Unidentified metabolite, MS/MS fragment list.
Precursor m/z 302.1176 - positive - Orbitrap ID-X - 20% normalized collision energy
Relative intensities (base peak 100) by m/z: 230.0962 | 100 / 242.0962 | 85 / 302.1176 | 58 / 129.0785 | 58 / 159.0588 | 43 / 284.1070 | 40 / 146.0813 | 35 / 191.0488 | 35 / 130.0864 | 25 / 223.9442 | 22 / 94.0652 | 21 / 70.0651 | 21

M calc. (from [M+H]+): 302.1176 - 1.0073 = 301.1103 Da
With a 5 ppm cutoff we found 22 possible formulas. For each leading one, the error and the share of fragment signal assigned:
C11H17FN5O2P -0.2 ppm, 79%
C12H16F5NO2 +0.7 ppm, 79%
C10H13F2N7O2 +1.5 ppm, 79%
C12H19N3O4S +2.3 ppm, 95%
Top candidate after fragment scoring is C12H19N3O4S at +2.3 ppm with RDBE 5.
Key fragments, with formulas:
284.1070 C12H18N3O3S+, loss of water (H2O)
242.0962 C10H16N3O2S+, loss of acetic acid (C2H4O2)
230.0962 C9H16N3O2S+, loss of C3H4O2
130.0864 C6H12NO2+, loss of C6H8N2O2S
129.0785 C6H11NO2+, loss of C6H9N2O2S
94.0652 C6H8N+, loss of C6H12N2O4S
70.0651 C4H8N+, loss of C8H12N2O4S
Product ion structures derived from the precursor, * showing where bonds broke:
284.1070 *C(=O)CCN(C1CC1)S(=O)(=O)c1cnc(C(C)C)[nH]1
242.0962 *CN(C1CC1)S(=O)(=O)c1cnc(C(C)C)[nH]1
230.0962 *N(C1CC1)S(=O)(=O)c1cnc(C(C)C)[nH]1
130.0864 *N(CCC(=O)O)C1CC1
So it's CC(C)c1ncc(S(=O)(=O)N(CCC(=O)O)C2CC2)[nH]1, which fits C12H19N3O4S.
